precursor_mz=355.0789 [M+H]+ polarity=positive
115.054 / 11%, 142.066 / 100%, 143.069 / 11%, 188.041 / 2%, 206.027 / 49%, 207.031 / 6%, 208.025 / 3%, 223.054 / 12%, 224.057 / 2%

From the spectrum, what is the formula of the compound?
C15H18N2O4S2
Annotated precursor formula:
C15H19N2O4S2+
Proposed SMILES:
Cc1cnc2c(S(=O)(=O)NC3(C)CCS(=O)(=O)C3)cccc2c1
MS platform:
Bruker timsTOF Pro 2
Which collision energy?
40 eV
Collision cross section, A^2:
173.9
